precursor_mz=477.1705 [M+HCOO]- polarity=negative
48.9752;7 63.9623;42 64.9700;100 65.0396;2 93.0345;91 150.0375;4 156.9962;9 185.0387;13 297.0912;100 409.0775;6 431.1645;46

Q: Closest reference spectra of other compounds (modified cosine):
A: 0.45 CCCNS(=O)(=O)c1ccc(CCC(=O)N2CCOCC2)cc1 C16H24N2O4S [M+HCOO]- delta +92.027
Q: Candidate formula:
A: C22H28N2O5S
Q: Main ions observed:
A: 431.1645 C22H27N2O5S-; 297.0912 C13H17N2O4S-; 185.0387 C7H9N2O2S-; 93.0345 C6H5O-; 64.9700 HO2S-; 63.9623 O2S-; 48.9752 HOS-
Q: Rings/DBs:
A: 10
Q: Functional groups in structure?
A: methoxy, sulfonamide, carbamate, benzene ring, piperidine
Q: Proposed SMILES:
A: c1cc(OC)ccc1CCS(=O)(=O)NCC1CCN(C(=O)Oc2ccccc2)CC1
Q: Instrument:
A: Orbitrap ID-X, MSn scans merged into one pseudo-MS2
Q: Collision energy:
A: stepped or merged NCE 15/20/40/60
